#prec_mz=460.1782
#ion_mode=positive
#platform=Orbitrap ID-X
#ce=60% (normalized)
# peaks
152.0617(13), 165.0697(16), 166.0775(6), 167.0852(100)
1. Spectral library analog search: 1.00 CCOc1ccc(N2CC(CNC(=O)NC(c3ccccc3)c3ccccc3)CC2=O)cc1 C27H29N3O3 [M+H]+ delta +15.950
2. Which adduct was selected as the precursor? [M+H]+
3. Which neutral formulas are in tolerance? C18H27F5N3O3P (-0.2 ppm), C27H26ClN3O2 (-0.9 ppm), C14H28Cl2F5N7 (+1.3 ppm), C16H28ClF2N5O6 (+2.8 ppm), C23H19F2N9 (-4.8 ppm); 111 CHNOPSFCl formulas within 5 ppm
4. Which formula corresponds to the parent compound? C27H26ClN3O2
5. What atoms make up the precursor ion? C27H27ClN3O2+
6. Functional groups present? imide; tertiary amine; benzene ring; piperazine; aryl chloride
7. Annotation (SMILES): O=C1CC(N2CCN(C(c3ccccc3)c3ccccc3)CC2)C(=O)N1c1ccccc1Cl
